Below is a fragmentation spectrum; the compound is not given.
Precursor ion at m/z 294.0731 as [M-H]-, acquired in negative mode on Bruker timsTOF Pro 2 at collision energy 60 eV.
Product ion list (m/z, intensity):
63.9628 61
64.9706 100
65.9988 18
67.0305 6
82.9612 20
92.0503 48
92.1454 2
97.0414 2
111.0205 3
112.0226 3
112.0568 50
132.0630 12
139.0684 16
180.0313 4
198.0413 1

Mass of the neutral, [M-H]- basis: 294.0731 + 1.0073 = 295.0804 Da
The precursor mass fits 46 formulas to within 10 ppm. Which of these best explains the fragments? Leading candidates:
C10H15F2N3O3S +0.5 ppm, 99%
C11H19FNO3PS -1.2 ppm, 98%
C12H19ClFNO2S -1.8 ppm, 96%
C13H14FN3O2S +4.4 ppm, 99%
C10H18FN3O2S2 -7.0 ppm, 99%
No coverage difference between C10H15F2N3O3S and C13H14FN3O2S was observed; formula = C10H15F2N3O3S (+0.5 ppm, RDBE 4).
Peak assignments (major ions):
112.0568 C6H7FN-, loss of C4H7FN2O3S
92.0503 C6H6N-, loss of C4H8F2N2O3S
65.9988 C3NO-, loss of C7H14F2N2O2S
64.9706 HO2S-, loss of C10H13F2N3O
63.9628 O2S-, loss of C10H14F2N3O
Output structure Cc1onc(N)c1S(=O)(=O)NC1CCC(F)(F)CC1, formula C10H15F2N3O3S.
